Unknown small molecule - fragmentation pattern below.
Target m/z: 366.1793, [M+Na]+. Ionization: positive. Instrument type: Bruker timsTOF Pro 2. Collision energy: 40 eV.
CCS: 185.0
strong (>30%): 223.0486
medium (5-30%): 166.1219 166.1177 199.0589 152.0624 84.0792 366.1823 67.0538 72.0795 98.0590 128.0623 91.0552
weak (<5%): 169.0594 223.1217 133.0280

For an [M+Na]+ ion, the uncharged species has mass 366.1793 - 22.9892 = 343.1901 Da.
My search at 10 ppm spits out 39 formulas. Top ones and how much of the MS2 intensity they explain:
C12H25N9OS -0.6 ppm, 96%
C19H25N3O3 +1.4 ppm, 100%
C16H26FN3O4 -1.9 ppm, 99%
C19H25N3O3 accounts for the largest share of fragment intensity and is selected (+1.4 ppm, RDBE 9).
Fragment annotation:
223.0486 C11H8N2NaO2+, loss of C8H17NO
166.1219 C10H16NO+, loss of C9H9N2NaO2
84.0792 C5H10N+, loss of C14H15N2NaO3
72.0795 C4H10N+, loss of C15H15N2NaO3
67.0538 C5H7+, loss of C14H18N3NaO3
Structural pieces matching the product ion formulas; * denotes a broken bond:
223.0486 *C(=O)NCc1cc(=O)[nH]c2ccccc12
Compound: 3-[(2-hydroxycyclohexyl)methyl]-3-methyl-1-[(2-oxo-1,2-dihydroquinolin-4-yl)methyl]urea. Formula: C19H25N3O3. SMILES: CN(CC1CCCCC1O)C(=O)NCc1cc(=O)[nH]c2ccccc12.
